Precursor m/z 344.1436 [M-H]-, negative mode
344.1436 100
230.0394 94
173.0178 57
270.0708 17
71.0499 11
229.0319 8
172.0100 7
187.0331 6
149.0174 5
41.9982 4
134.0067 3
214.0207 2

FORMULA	C18H23N3O2S
PRECURSOR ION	C18H22N3O2S-
SMILES	CCCCOCCCN1CC(=O)C(c2nc3ccccc3s2)=C1N
NAME	(Chimeric precursor selection)
INSTRUMENT	Orbitrap ID-X
COLLISION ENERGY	merged NCE 20/45/60
